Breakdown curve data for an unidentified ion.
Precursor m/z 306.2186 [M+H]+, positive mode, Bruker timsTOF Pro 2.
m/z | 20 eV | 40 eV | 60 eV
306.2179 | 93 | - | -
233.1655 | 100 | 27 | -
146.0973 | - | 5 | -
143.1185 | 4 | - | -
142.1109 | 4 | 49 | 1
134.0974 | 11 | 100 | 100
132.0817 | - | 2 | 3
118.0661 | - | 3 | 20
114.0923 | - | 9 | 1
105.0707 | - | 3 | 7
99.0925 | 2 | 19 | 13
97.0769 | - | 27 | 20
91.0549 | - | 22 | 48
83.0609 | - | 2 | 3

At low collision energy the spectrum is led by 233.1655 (C14H21N2O+); at high energy, 134.0974 (C9H12N+) takes over.
fragments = 233.1655 C14H21N2O+; 142.1109 C7H14N2O+; 134.0974 C9H12N+; 118.0661 C8H8N+; 99.0925 C5H11N2+; 97.0769 C5H9N2+; 91.0549 C7H7+
formula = C17H27N3O2
smiles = COCCN1CCN(C(C(=O)N(C)C)c2ccccc2)CC1
